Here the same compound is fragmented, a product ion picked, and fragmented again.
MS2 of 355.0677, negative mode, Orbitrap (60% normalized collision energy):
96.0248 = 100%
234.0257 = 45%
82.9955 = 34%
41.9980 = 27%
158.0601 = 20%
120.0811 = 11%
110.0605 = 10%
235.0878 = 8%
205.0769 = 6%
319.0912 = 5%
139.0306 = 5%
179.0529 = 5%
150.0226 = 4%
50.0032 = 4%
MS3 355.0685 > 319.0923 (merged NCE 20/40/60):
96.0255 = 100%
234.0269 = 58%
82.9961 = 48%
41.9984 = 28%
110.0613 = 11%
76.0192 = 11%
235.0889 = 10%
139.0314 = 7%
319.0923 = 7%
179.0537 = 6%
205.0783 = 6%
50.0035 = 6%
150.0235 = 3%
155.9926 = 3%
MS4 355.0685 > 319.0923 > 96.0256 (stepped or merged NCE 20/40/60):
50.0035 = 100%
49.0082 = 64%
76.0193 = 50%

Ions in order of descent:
C16H17ClFN2O2S- -(ClH)-> C16H16FN2O2S- -(C11H13NO2S)-> C5H3FN-
{"adduct": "[M+Cl]-", "formula": "C16H17FN2O2S", "smiles": "O=C(NC(c1cccs1)C1CCOCC1)c1cncc(F)c1"}
